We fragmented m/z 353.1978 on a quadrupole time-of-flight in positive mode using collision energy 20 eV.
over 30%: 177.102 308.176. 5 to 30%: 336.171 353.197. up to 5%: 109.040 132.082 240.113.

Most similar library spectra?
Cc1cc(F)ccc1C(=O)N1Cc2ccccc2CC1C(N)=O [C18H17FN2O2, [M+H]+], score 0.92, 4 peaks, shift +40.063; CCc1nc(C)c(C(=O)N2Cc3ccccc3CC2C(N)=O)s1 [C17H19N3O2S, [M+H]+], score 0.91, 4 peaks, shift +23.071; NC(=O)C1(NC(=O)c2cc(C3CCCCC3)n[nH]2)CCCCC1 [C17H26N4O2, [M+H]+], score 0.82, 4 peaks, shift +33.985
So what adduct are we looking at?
[M+H]+
Formula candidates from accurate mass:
C14H30Cl2N6 (-1.1 ppm), C20H24N4O2 (+1.7 ppm), C16H29FO7 (+2.2 ppm); 42 CHNOPSFCl formulas within 10 ppm
Elemental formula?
C20H24N4O2
Q: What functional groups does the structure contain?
amide, benzene ring, pyrazole
Tentative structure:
Cc1c(C(=O)N2CCc3ccccc3C2C(N)=O)cnn1C1CCCC1
